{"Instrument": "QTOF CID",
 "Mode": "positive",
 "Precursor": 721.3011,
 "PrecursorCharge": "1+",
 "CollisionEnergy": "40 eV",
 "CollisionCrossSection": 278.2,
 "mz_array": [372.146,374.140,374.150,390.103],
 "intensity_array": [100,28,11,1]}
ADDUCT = [2M+Na]+
FORMULA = C18H24ClN3O2
RDBE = 8
